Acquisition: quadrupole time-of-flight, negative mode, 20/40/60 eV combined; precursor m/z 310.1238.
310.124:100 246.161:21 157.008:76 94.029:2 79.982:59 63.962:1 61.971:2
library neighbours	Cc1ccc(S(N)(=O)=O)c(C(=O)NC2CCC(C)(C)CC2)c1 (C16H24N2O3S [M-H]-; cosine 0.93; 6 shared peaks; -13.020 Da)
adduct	[M-H]-
candidate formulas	C9H16F3N7O2 (-2.2 ppm), C14H21N3O3S (+2.3 ppm), C12H26NO4PS (-3.0 ppm), C9H22ClN7OS (+5.0 ppm), C11H19F2N3O5 (+5.8 ppm); 33 CHNOPSFCl formulas within 10 ppm
formula	C14H21N3O3S
precursor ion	C14H20N3O3S-
rdbe	6
smiles	CC1(C)C(CNC(=O)c2ccnc(S(N)(=O)=O)c2)C1(C)C
